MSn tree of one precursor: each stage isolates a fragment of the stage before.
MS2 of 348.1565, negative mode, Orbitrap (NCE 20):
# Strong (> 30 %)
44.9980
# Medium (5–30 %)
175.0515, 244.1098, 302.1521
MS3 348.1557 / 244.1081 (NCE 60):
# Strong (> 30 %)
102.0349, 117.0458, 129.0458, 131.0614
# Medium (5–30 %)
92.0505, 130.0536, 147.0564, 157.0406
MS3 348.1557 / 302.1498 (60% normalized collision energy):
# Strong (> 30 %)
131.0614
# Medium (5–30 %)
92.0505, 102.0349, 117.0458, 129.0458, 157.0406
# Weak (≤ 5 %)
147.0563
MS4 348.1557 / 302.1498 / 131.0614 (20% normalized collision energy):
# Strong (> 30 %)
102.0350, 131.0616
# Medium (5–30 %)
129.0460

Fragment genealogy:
C17H22N3O5-, minus C4H8O3 gives C13H14N3O2-
C17H22N3O5-, minus CH2O2 gives C16H20N3O3-, minus C8H13NO3 gives C8H7N2-
Question: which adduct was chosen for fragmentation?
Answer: [M+HCOO]-
Question: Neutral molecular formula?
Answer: C16H21N3O3
Question: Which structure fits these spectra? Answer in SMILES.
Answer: c1cccc2c1nc(C(O)CC)n2CC(=O)N1CCOCC1
